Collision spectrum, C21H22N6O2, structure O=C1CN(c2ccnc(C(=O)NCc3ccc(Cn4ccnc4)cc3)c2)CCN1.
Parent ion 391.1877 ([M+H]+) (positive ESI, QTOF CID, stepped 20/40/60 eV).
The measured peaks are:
91.054 = 92 [C7H7+]; 171.092 = 100 [C11H11N2+]; 176.082 = 5 [C9H10N3O+]; 233.104 = 7 [C11H13N4O2+]; 391.188 = 4 [C21H23N6O2+]
Ion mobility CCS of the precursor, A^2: 203.9
